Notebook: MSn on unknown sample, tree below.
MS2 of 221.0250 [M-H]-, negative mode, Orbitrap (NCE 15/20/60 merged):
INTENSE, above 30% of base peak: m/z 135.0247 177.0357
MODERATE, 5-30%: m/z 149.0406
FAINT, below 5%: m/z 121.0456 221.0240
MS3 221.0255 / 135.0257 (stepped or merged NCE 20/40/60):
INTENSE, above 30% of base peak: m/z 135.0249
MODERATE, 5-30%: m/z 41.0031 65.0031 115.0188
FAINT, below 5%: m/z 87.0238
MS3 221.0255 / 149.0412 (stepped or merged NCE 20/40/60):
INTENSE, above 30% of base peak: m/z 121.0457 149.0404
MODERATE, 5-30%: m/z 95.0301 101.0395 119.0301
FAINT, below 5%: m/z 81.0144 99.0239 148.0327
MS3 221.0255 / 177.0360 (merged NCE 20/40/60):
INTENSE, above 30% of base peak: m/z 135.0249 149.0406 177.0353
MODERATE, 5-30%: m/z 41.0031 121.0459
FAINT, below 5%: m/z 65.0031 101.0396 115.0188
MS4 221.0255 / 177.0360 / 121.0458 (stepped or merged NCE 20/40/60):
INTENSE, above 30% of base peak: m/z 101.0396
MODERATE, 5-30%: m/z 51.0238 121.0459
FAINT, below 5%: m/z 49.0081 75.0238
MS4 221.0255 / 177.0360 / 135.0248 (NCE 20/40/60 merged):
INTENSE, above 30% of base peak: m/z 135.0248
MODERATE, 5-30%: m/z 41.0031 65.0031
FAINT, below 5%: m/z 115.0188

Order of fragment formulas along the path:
C11H6FO4-, minus C3H2O3 gives C8H4FO-
C11H6FO4-, minus C2O3 gives C9H6FO-
C11H6FO4-, minus CO2 gives C10H6FO2-, minus C2O2 gives C8H6F-
C11H6FO4-, minus CO2 gives C10H6FO2-, minus C2H2O gives C8H4FO-
Give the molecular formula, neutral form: C11H7FO4
Give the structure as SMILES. Cc1c(C(=O)O)c(=O)oc2cc(F)ccc12
